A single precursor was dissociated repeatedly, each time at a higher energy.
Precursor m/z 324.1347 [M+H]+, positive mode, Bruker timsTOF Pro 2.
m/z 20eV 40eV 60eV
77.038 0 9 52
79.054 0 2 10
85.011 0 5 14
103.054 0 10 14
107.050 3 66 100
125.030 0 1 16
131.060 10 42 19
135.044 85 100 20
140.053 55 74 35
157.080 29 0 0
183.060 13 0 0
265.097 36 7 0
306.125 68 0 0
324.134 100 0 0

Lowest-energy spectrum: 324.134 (C18H18N3O3+) on top. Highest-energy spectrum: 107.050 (C7H7O+) on top.
{"fragments": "306.125 C18H16N3O2+; 135.044 C8H7O2+; 131.060 C8H7N2+; 107.050 C7H7O+; 103.054 C8H7+; 79.054 C6H7+; 77.038 C6H5+", "formula": "C18H17N3O3", "smiles": "CN(Cc1ccc(C(=O)O)cc1)C(=O)Cn1ncc2ccccc21", "name": "4-{[2-(1H-indazol-1-yl)-N-methylacetamido]methyl}benzoic acid"}
